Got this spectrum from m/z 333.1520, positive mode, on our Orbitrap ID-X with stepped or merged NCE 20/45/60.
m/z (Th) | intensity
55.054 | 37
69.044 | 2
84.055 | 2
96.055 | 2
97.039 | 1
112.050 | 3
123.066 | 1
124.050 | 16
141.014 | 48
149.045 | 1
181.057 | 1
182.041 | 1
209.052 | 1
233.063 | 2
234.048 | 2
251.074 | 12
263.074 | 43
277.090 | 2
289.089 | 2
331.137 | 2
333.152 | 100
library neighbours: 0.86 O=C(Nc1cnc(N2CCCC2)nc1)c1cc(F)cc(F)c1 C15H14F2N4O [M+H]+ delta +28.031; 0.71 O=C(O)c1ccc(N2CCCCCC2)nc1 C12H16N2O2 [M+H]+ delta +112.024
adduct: [M+H]+
neutral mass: 332.1449
formula: C17H18F2N4O
precursor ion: C17H19F2N4O+
rdbe: 10
groups: amide, benzene ring, pyrimidine, aryl fluoride
name: N-[2-(AZEPAN-1-YL)PYRIMIDIN-5-YL]-2,5-DIFLUOROBENZAMIDE
smiles: O=C(Nc1cnc(N2CCCCCC2)nc1)c1cc(F)ccc1F
